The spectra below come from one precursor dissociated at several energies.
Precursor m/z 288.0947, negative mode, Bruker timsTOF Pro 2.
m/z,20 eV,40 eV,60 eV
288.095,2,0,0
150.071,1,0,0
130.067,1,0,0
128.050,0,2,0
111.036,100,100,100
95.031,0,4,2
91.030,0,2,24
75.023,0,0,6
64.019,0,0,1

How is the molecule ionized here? [M-H]-. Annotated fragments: 111.036 C5H4FN2-, 91.030 C5H3N2-. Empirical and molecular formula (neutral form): C15H13F2N3O. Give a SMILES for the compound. O=C(Nc1ccncc1F)NC1CC1c1ccccc1F.
